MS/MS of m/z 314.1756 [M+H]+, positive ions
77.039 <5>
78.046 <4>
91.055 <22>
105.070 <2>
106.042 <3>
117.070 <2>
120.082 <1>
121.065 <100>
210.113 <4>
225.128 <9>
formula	C19H23NO3
fragments	210.113 C11H16NO3+; 121.065 C8H9O+; 91.055 C7H7+; 78.046 C6H6+; 77.039 C6H5+
smiles	O=C(NC(C)c1ccccc1)C(C)OCc1cccc(OC)c1
instrument	Bruker timsTOF Pro 2
collision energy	20/40/60 eV combined
ccs	171.8
